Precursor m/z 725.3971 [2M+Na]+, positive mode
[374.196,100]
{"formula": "C20H25N5O", "instrument": "Bruker timsTOF Pro 2", "collision_energy": "40 eV", "ccs": "256.8"}
